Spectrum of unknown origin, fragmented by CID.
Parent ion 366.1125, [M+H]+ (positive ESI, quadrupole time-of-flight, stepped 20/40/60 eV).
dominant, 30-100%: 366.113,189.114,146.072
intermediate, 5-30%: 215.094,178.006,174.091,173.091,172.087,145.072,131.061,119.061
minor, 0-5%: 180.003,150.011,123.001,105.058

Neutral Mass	365.1043
Precursor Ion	C19H17ClN5O+
Fragments	189.114 C10H13N4+, 178.006 C9H5ClNO+, 172.087 C10H10N3+, 131.061 C8H7N2+
Formula	C19H16ClN5O
Rdbe	14
Groups	amide; benzene ring; indole; aryl chloride
Smiles	CC(NC(=O)c1cc2c(Cl)cccc2[nH]1)c1ccc(-n2cncn2)cc1
